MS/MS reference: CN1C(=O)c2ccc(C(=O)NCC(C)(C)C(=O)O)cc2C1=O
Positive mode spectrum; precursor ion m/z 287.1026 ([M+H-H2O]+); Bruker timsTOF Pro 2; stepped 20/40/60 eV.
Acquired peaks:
74.015	3	C6H2+
75.023	17	C6H3+
103.018	60	C7H3O+
160.040	18	C9H6NO2+
188.035	100	C10H6NO3+
259.109	34	C14H15N2O3+
287.105	3	C15H15N2O4+
CCS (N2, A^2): 169.3
